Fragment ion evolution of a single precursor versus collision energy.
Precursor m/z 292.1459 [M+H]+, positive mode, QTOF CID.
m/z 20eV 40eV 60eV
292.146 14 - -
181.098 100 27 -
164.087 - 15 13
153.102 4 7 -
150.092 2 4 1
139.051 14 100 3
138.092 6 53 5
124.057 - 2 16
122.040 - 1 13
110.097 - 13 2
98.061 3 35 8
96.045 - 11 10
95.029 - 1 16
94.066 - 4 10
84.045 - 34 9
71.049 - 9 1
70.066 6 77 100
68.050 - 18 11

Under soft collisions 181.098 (C9H13N2O2+) leads; under hard collisions 70.066 (C4H8N+) leads.
Question: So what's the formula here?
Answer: C15H18FN3O2
Question: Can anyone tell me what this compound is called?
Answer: 1-[1-(3-fluorophenyl)-2-oxopiperidin-3-yl]-3-(prop-2-en-1-yl)urea
Question: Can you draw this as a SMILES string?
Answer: C1CCN(c2cccc(F)c2)C(=O)C1NC(=O)NCC=C
